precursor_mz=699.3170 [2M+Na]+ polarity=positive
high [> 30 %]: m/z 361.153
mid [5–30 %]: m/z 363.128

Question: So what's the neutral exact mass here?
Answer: 338.1630
Question: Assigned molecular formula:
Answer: C20H22N2O3
Question: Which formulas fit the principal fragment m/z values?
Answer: 361.153 C20H22N2NaO3+
Question: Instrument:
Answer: Bruker timsTOF Pro 2
Question: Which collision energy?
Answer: 20 eV
Question: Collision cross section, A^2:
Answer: 252.5
